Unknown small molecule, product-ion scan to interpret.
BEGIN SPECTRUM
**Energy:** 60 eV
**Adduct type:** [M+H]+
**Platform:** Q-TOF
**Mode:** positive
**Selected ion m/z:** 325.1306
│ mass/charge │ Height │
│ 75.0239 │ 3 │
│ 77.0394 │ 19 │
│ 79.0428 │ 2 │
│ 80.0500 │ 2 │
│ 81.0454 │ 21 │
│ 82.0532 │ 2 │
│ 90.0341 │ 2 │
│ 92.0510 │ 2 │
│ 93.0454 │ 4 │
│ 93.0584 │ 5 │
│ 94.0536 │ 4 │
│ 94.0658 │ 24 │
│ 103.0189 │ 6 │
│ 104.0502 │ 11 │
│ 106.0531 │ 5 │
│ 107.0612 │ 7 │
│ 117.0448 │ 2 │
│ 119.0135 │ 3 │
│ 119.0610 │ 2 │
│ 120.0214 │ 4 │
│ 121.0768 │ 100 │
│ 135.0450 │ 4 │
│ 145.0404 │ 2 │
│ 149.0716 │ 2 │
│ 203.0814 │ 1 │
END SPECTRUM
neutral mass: 324.1222
precursor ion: C17H17N4O3+
formula: C17H16N4O3
smiles: O(C)C(=O)c1ccc(-c2noc(C3CCn4cncc4C3)n2)cc1
